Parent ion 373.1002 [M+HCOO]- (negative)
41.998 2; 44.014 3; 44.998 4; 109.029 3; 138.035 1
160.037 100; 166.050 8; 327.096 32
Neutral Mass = 328.1035
Formula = C15H15F3N2O3
Groups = alcohol; urea; benzene ring; furan; trifluoromethyl
Smiles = O=C(NCCC(O)c1ccco1)Nc1ccc(C(F)(F)F)cc1
Instrument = Orbitrap ID-X
Collision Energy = merged NCE 15/20/60
